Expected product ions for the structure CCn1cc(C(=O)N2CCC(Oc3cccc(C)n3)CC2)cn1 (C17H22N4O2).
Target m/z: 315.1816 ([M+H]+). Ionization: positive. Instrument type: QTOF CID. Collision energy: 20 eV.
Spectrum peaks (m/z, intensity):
strong (>30%): 123.056 206.129
medium (5-30%): 110.060
weak (<5%): 315.180
